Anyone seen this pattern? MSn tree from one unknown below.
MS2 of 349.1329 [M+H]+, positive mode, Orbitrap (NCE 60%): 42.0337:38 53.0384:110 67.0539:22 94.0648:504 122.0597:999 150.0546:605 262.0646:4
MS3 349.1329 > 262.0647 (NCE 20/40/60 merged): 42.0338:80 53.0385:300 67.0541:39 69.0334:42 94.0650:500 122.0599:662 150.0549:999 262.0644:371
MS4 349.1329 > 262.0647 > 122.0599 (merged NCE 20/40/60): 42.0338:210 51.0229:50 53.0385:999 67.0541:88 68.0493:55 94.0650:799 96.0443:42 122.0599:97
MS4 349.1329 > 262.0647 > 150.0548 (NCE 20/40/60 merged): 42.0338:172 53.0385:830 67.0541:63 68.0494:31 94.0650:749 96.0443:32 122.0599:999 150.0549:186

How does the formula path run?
C16H21N4O3S+ -(C4H9NO)-> C12H12N3O2S+ -(C5H4N2OS)-> C7H8NO+
C16H21N4O3S+ -(C4H9NO)-> C12H12N3O2S+ -(C4H4N2S)-> C8H8NO2+
1. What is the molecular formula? C16H20N4O3S
2. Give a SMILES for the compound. Cc1nc(C2CC2)oc1C(=O)Nc1nc(CN2CCOCC2)cs1
